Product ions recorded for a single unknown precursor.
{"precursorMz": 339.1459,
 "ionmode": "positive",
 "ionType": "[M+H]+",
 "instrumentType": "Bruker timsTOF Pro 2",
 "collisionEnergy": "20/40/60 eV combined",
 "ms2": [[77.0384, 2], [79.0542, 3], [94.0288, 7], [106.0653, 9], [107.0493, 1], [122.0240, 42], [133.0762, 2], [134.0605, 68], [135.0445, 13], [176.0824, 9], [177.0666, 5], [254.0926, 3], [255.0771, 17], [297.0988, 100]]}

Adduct [M+H]+ -> M = 339.1459 - 1.0073 = 338.1386 Da
With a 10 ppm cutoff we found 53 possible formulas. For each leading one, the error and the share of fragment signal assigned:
C11H18N10OS +0.1 ppm, 100%
C18H18N4O3 +2.2 ppm, 100%
C13H19ClN8O +4.7 ppm, 100%
Rather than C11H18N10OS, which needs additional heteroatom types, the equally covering C18H18N4O3 is selected (+2.2 ppm, RDBE 12).
Identify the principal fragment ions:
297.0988 C15H13N4O3+, loss of propene (C3H6)
176.0824 C9H10N3O+, loss of C9H9NO2
135.0445 C8H7O2+, loss of C10H12N4O
134.0605 C8H8NO+, loss of C10H11N3O2
122.0240 C6H4NO2+, loss of C12H15N3O
Proposed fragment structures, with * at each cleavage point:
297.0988 *Oc1ccc(C(=O)Nc2ccc(-c3nnco3)cc2C)cn1
176.0824 *Nc1ccc(-c2nnco2)cc1C
134.0605 *c1ccc(OC(C)C)nc1
122.0240 *Oc1ccc(C(*)=O)cn1
This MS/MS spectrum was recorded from Cc1cc(-c2nnco2)ccc1NC(=O)c1ccc(OC(C)C)nc1, which has the formula C18H18N4O3.
